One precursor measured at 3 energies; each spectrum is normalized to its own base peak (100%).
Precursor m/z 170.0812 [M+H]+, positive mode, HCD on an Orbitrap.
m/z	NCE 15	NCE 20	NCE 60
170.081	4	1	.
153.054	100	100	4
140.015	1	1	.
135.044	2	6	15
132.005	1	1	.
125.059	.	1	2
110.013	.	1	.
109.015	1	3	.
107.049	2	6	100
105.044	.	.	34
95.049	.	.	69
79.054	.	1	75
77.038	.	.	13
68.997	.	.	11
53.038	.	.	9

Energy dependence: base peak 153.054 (C8H9O3+) at low CE -> 107.049 (C7H7O+) at high CE.
1. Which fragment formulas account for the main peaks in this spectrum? 153.054 C8H9O3+, 135.044 C8H7O2+, 107.049 C7H7O+, 95.049 C6H7O+, 79.054 C6H7+, 77.038 C6H5+
2. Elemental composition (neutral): C8H11NO3
3. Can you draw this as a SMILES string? C(CN)c1cc(O)c(O)c(O)c1
4. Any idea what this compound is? 5-Hydroxydopamine
